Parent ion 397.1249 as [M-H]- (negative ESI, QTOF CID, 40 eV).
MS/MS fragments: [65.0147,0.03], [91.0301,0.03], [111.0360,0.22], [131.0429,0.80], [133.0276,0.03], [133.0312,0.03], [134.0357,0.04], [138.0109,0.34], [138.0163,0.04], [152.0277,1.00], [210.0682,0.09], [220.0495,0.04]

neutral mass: 398.1321
precursor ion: C18H20ClF2N4O2-
fragments: 138.0109 C5HFN3O-, 134.0357 C6H4N3O-, 131.0429 C5H5F2N2-, 111.0360 C5H4FN2-, 91.0301 C5H3N2-
formula: C18H21ClF2N4O2
rdbe: 9
groups: amide; tertiary amine; benzene ring; morpholine; pyrazole; aryl chloride
smiles: Cn1ncc(C(=O)NCC(c2ccccc2Cl)N2CCOCC2)c1C(F)F
